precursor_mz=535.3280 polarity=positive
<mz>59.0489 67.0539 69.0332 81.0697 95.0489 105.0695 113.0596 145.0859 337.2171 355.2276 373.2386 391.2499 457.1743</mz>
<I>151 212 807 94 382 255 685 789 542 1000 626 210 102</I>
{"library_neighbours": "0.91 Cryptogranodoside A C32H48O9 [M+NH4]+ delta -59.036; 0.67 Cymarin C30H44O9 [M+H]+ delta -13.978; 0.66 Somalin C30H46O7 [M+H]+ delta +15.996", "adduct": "[M+H]+", "neutral_mass": "534.3193", "formula": "C30H46O8", "precursor_ion": "C30H47O8+", "rdbe": "8", "name": "Periplocymarin", "smiles": "COC1CC(OC2CCC3(C)C4CCC5(C)C(C6=CC(=O)OC6)CCC5(O)C4CCC3(O)C2)OC(C)C1O", "reported_from": "Periploca sepium, Strophanthus kombe, among others", "instrument": "Orbitrap ID-X", "collision_energy": "stepped or merged NCE 15/20/60"}
